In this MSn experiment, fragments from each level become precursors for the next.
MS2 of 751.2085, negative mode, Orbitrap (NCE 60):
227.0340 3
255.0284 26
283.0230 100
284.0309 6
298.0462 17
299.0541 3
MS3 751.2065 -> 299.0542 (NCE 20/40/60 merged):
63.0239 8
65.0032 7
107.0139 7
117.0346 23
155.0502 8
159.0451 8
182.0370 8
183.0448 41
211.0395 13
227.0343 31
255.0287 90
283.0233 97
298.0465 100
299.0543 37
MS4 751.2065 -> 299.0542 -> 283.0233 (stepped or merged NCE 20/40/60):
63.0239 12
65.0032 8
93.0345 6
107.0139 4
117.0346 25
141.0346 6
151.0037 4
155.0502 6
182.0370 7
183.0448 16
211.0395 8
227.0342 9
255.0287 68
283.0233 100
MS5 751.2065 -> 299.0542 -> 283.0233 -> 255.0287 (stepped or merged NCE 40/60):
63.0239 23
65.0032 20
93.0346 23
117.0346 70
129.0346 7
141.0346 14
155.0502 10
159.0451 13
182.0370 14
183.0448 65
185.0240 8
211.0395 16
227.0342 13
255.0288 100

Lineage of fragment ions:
C34H39O19- -(C18H28O13)-> C16H11O6- -(CH4)-> C15H7O6- -(CO)-> C14H7O5-
1. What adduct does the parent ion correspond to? [M-H]-
2. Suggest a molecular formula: C34H40O19
3. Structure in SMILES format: COc1cc(O)c2c(=O)c(OC3OC(COC(=O)CC(C)(O)CC(=O)O)C(OC4OC(C)C(O)C(O)C4O)C(O)C3O)c(-c3ccc(O)cc3)oc2c1
